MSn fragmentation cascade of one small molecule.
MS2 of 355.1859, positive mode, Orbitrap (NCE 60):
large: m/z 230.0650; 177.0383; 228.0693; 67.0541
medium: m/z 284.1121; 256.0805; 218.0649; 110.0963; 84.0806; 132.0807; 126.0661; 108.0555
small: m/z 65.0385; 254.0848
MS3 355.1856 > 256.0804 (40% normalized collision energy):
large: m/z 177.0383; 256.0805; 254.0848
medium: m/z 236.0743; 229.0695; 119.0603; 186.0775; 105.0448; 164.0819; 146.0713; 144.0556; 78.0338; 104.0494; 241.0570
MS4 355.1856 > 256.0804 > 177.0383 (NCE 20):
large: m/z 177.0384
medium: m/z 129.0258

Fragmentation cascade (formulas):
C16H22F3N6+ -(C6H13N)-> C10H9F3N5+
What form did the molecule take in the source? [M+H]+
Suggest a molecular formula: C16H21F3N6
Structure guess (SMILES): Cc1cc(N2CCCC(N3CCCC3)C2)n2nc(C(F)(F)F)nc2n1
